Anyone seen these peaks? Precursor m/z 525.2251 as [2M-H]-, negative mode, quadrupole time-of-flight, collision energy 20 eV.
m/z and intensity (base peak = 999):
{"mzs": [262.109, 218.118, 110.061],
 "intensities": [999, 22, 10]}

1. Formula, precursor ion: C28H33N2O8-
2. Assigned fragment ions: 262.109 C14H16NO4-
3. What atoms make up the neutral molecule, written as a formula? C14H17NO4
4. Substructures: carboxylic acid; amide; furan
5. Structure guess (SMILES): Cc1oc(CNC(=O)CC2C=CCC2)cc1C(=O)O
6. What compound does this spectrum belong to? 5-{[2-(cyclopent-2-en-1-yl)acetamido]methyl}-2-methylfuran-3-carboxylic acid
